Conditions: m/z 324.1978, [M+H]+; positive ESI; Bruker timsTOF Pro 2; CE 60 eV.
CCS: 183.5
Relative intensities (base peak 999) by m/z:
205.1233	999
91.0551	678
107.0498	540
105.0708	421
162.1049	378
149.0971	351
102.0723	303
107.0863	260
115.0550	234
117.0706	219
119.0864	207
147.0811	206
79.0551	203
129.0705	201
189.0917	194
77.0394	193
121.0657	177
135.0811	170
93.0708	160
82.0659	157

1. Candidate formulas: C15H27F2NO4 (-0.9 ppm), C18H26FNO3 (+2.6 ppm), C10H25N7O5 (-3.7 ppm), C13H27ClFN5O (+5.3 ppm), C13H24F3N5O (-8.6 ppm); 19 CHNOPSFCl formulas within 10 ppm
2. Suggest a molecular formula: C18H26FNO3
3. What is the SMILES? CC(C)c1cc(C(=O)N2CC(F)CC2CO)c(O)c(C(C)C)c1
